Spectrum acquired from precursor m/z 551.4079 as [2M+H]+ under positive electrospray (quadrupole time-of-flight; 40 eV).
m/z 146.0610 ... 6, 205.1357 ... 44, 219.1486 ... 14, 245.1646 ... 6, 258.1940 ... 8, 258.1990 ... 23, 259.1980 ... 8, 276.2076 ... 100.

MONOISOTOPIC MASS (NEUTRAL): 275.1998
What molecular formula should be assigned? C16H25N3O
What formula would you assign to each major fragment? 276.2076 C16H26N3O+; 258.1990 C16H24N3+; 245.1646 C15H21N2O+; 219.1486 C13H19N2O+; 146.0610 C9H8NO+
Inferred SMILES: C(C)(C)c1cccc(C(=O)N2CC(C)N(C)C(C)C2)n1
